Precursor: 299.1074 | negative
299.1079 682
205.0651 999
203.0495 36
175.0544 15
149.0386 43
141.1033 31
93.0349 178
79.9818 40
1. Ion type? [M-H]-
2. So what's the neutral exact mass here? 300.1144
3. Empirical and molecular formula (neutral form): C13H20N2O4S
4. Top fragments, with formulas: 205.0651 C7H13N2O3S-, 203.0495 C7H11N2O3S-, 149.0386 C4H9N2O2S-, 93.0349 C6H5O-, 79.9818 H2NO2S-
5. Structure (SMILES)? O=S(N)(=O)C1CCN(CC(O)COc2ccccc2)C1
6. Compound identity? 1-(2-hydroxy-3-phenoxypropyl)pyrrolidine-3-sulfonamide
7. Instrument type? Bruker timsTOF Pro 2
8. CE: 20 eV
9. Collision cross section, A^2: 172.3
